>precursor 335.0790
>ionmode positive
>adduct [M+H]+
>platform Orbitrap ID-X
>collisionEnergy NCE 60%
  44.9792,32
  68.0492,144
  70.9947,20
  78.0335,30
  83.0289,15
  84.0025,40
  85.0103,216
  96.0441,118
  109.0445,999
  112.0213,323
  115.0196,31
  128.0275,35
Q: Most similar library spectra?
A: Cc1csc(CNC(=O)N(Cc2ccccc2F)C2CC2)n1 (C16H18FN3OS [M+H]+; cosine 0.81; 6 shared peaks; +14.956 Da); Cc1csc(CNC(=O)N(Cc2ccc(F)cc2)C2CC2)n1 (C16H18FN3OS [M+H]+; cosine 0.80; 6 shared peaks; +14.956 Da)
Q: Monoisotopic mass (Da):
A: 334.0722
Q: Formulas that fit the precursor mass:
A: C15H15FN4S2 (-1.5 ppm), C11H16Cl2N6O2 (+1.6 ppm), C10H16ClN6O3P (+2.2 ppm); 46 CHNOPSFCl formulas within 5 ppm
Q: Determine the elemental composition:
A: C15H15FN4S2
Q: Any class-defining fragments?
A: 109.0445 = fluorobenzyl
Q: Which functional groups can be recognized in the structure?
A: thioether; benzene ring; thiophene; aryl fluoride
Q: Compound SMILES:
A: Cc1nnc(SCc2ccccc2F)n1NCc1cccs1
